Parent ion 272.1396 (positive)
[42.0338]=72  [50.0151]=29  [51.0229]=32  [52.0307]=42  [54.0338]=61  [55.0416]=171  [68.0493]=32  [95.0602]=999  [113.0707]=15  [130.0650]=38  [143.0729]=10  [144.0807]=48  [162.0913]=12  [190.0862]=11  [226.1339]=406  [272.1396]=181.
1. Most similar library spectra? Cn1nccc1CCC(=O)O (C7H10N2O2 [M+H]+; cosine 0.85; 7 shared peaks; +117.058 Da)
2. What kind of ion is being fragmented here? [M+H]+
3. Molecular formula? C15H17N3O2
4. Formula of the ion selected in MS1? C15H18N3O2+
5. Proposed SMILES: Cn1ccc(CN2CCC(C(=O)O)c3ccccc32)n1
6. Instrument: Orbitrap ID-X, MSn scans merged into one pseudo-MS2
7. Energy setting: stepped or merged NCE 20/30/40/60
